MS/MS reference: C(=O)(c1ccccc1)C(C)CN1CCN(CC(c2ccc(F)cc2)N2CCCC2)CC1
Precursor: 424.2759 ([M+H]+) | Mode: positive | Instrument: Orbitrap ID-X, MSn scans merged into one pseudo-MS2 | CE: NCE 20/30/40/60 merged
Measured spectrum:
Intense: 219.129 [C13H16FN2+]
Moderate: 123.060 [C8H8F+] 353.203 [C22H26FN2O+] 103.054 [C8H7+] 97.076 [C5H9N2+] 70.065 [C4H8N+] 192.118 [C12H15FN+] 105.033 [C7H5O+] 42.034 [C2H4N+] 82.065 [C5H8N+]
Faint: 56.049 [C3H6N+] 82.053 [C4H6N2+]
